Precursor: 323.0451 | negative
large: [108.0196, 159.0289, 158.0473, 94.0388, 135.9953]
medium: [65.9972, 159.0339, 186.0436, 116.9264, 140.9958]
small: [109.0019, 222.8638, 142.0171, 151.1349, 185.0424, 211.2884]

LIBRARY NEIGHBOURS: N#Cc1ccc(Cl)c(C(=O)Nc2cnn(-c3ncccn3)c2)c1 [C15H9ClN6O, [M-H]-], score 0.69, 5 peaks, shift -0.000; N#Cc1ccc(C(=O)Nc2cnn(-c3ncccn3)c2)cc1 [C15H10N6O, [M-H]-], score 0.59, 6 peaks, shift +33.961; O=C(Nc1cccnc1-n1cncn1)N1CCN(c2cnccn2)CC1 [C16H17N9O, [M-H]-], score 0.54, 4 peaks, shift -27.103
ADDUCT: [M-H]-
FORMULA: C15H9ClN6O
PRECURSOR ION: C15H8ClN6O-
FRAGMENTS: 158.0473 C7H4N5-; 135.9953 C7H3ClN-; 108.0196 C4H2N3O-
SMILES: N#Cc1ccc(C(=O)Nc2cnn(-c3ncccn3)c2)cc1Cl
INSTRUMENT: Bruker timsTOF Pro 2
COLLISION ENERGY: 60 eV
CCS: 176.7
